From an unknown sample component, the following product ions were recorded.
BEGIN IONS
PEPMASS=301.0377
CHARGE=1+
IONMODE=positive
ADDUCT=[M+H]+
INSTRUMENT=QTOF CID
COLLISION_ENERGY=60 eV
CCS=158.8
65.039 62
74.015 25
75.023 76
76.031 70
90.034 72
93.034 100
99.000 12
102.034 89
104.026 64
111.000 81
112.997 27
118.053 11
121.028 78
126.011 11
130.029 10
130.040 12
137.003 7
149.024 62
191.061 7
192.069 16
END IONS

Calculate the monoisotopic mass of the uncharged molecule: 300.0302. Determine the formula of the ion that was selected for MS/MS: C15H10ClN2O3+. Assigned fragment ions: 130.029 C8H4NO+; 121.028 C7H5O2+; 118.053 C7H6N2+; 111.000 C6H4Cl+; 93.034 C6H5O+; 76.031 C6H4+; 75.023 C6H3+; 74.015 C6H2+. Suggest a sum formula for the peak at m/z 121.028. C7H5O2+. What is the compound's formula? C15H9ClN2O3. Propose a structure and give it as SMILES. O=C(O)c1ccccc1-c1nc(-c2ccccc2Cl)no1.
